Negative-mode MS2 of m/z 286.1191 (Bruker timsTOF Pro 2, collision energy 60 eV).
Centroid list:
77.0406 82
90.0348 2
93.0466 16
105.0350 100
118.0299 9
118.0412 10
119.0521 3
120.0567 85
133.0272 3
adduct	[M-H]-
formula	C15H17N3O3
groups	amide, phenol, methoxy, benzene ring, pyrazole
smiles	COC(C(=O)N1CCc2[nH]ncc2C1)c1ccc(O)cc1
